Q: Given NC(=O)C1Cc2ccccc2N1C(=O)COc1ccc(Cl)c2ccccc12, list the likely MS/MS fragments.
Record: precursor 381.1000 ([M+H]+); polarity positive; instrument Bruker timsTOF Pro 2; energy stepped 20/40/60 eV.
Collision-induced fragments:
91.0545 [6](C7H7+)  117.0574 [13](C8H7N+)  118.0655 [100](C8H8N+)  127.0544 [6](C10H7+)  128.0625 [17](C10H8+)  130.0653 [100](C9H8N+)  149.0167 [6](C9H6Cl+)  155.0497 [27](C11H7O+)  156.0573 [98]  159.0683 [14]  191.0262 [43](C11H8ClO+)  203.0818 [7](C11H11N2O2+)  219.0211 [18](C12H8ClO2+)  336.0797 [53](C20H15ClNO2+).
Ion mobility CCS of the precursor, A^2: 193.2
